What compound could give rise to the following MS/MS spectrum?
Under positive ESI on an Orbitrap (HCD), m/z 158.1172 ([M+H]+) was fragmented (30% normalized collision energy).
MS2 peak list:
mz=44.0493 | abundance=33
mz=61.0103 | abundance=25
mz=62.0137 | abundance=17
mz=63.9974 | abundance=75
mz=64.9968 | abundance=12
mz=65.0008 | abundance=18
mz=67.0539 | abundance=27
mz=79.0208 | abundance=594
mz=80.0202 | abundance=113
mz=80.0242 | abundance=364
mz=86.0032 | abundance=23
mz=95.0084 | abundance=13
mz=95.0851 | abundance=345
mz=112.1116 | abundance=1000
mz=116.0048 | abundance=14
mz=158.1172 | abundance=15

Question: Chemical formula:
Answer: C8H15NO2
Question: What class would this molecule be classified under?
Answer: Carboxylic acids and derivatives
Question: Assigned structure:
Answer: CC1CCCCC1(N)C(=O)O
